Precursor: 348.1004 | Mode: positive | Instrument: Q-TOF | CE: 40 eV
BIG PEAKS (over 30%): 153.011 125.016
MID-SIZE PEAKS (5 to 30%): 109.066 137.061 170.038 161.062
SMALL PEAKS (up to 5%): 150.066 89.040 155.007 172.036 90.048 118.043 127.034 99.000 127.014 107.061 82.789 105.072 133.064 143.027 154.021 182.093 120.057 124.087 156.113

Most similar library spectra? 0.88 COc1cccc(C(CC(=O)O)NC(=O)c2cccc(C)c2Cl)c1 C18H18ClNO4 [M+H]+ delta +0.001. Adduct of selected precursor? [M+H]+. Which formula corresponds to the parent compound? C18H18ClNO4. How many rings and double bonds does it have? 10. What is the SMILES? COc1cccc(C(CC(=O)O)NC(=O)c2ccc(Cl)cc2C)c1. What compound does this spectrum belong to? 3-[(4-chloro-2-methylphenyl)formamido]-3-(3-methoxyphenyl)propanoic acid.
